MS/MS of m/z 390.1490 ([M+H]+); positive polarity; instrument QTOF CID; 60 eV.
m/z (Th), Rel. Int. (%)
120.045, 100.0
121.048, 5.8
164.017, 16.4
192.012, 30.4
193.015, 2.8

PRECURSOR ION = C19H24N3O4S+
FRAGMENTS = 192.012 C9H6NO2S+, 164.017 C8H6NOS+, 120.045 C7H6NO+
FORMULA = C19H23N3O4S
GROUPS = amide, morpholine, pyrrolidine, furan, thiazole
SMILES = Cc1ccc(-c2nc(C(=O)N3CC(C)C(C(=O)N4CCOCC4)C3)cs2)o1
NAME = rac-4-[(3R,4R)-4-methyl-1-[2-(5-methylfuran-2-yl)-1,3-thiazole-4-carbonyl]pyrrolidine-3-carbonyl]morpholine
